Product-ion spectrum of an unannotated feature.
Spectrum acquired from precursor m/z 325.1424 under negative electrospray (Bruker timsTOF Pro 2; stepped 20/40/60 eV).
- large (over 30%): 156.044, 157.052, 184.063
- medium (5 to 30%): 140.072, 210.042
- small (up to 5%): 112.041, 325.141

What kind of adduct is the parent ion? [M-H]-. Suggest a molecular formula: C16H18N6O2. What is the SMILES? N#Cc1cccnc1-n1cc(NC(=O)NCCC2(O)CCC2)cn1.
